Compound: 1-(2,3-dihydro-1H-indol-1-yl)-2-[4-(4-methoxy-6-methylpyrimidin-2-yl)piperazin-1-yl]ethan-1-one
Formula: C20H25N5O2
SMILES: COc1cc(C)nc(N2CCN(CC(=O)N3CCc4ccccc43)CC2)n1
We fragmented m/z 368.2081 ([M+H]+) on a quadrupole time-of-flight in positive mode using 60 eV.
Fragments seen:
idx	ProductMz	Int.	assignment
1	82.066	16	C5H8N+
2	83.061	14	C4H7N2+
3	84.045	13	C4H6NO+
4	109.077	20	C6H9N2+
5	123.056	43	C6H7N2O+
6	132.081	14	C9H10N+
7	140.083	13	C6H10N3O+
8	149.060	15
9	151.075	15
10	152.082	14	C7H10N3O+
11	166.098	95	C8H12N3O+
12	192.114	100	C10H14N3O+
CCS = 196.8
